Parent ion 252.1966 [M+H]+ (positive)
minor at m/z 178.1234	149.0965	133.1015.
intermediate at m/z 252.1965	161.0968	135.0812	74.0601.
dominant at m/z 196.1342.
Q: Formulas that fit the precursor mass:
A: C8H25N7S (+0.4 ppm), C12H26FNO3 (-1.4 ppm), C15H25NO2 (+3.2 ppm), C10H26ClN5 (+6.6 ppm), C8H22FN7O (+9.3 ppm)
Q: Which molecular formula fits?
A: C15H25NO2
Q: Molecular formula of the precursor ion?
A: C15H26NO2+
Q: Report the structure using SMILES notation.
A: Cc1cccc(C)c1OCC(O)CNC(C)(C)C
Q: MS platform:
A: Bruker timsTOF Pro 2
Q: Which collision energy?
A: 20 eV
Q: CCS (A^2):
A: 160.0
